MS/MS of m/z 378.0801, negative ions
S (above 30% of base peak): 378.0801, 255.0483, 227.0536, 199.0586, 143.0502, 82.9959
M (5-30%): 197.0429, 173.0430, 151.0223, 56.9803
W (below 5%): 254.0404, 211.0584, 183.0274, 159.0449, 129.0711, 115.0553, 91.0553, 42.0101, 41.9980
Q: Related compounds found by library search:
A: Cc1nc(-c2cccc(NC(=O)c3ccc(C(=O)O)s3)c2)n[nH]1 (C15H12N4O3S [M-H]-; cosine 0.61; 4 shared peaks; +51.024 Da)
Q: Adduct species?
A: [M-H]-
Q: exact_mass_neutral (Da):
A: 379.0878
Q: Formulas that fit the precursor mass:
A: C11H15F2N7O4S (-0.1 ppm), C10H17ClF3N5O5 (+0.9 ppm), C21H17NO4S (-1.2 ppm), C11H13ClF3N9O (-2.6 ppm); 72 CHNOPSFCl formulas within 5 ppm
Q: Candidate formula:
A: C21H17NO4S
Q: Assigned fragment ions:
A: 255.0483 C15H11O2S-; 254.0404 C15H10O2S-; 227.0536 C14H11OS-; 199.0586 C13H11S-; 197.0429 C13H9S-; 151.0223 C8H7OS-; 143.0502 C10H7O-; 82.9959 C4H3S-
Q: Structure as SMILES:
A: Cc1ccc(C(O)=C2C(=O)C(=O)N(Cc3ccco3)C2c2cccs2)cc1
Q: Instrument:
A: Orbitrap ID-X, MSn scans merged into one pseudo-MS2
Q: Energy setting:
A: stepped or merged NCE 20/40/45/60
